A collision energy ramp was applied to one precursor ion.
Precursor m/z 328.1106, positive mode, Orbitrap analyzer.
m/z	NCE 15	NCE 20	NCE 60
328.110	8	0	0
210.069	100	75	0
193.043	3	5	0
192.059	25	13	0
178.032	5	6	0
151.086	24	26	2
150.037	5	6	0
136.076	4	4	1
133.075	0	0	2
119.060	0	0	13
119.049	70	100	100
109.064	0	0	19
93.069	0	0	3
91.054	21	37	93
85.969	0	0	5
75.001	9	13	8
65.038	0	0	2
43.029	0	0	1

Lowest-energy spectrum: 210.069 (C9H12N3OS+) on top. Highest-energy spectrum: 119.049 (C8H7O+) on top.
Q: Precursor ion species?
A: [M+H]+
Q: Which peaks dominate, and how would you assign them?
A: 210.069 C9H12N3OS+; 192.059 C9H10N3S+; 151.086 C8H11N2O+; 119.049 C8H7O+; 91.054 C7H7+; 75.001 CH3N2S+
Q: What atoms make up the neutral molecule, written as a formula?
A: C17H17N3O2S
Q: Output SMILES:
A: Cc1cccc(C(=O)NC(=S)NNC(=O)Cc2ccccc2)c1
